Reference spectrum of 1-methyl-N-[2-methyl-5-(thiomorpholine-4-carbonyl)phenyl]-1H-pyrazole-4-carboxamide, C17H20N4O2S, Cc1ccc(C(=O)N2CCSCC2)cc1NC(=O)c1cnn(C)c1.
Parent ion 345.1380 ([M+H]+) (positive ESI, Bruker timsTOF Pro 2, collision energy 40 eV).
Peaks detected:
m/z 109.040: 100,
m/z 159.069: 26,
m/z 167.061: 6,
m/z 172.076: 4,
m/z 185.072: 27,
m/z 187.087: 10,
m/z 214.098: 11,
m/z 242.093: 97
Ion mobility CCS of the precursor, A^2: 186.9
